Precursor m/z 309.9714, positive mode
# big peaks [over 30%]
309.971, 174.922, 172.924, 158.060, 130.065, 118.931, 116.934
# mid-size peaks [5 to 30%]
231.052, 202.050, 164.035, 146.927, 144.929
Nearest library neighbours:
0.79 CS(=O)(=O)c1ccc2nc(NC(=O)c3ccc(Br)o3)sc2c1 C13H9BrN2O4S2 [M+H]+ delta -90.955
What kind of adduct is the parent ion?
[M+H]+
From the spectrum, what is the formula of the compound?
C12H8BrNO4
Peak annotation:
172.924 C5H2BrO2+; 158.060 C10H8NO+; 116.934 C3H2Br+
Groups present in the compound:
carboxylic acid, amide, benzene ring, furan, aryl bromide
Propose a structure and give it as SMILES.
O=C(O)c1ccc(NC(=O)c2coc(Br)c2)cc1
Which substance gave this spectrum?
4-(5-bromofuran-3-amido)benzoic acid
Which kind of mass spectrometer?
Bruker timsTOF Pro 2
CE:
stepped 20/40/60 eV
Collision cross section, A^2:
162.4
